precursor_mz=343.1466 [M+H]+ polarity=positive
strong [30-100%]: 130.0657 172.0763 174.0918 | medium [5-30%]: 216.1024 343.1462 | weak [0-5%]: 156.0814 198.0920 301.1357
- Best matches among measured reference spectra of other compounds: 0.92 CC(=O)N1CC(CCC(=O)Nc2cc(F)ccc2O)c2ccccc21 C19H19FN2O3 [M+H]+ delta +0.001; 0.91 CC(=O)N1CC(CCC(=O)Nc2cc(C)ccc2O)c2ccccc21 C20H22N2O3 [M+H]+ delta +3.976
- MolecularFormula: C19H19FN2O3
- Precursor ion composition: C19H20FN2O3+
- Rings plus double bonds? 11
- Identify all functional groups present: amide; phenol; benzene ring; aryl fluoride
- Structure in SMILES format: c1cc(O)c(F)c(NC(=O)CCC2CN(C(C)=O)c3ccccc32)c1
- Instrument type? Bruker timsTOF Pro 2
- Which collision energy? 20 eV
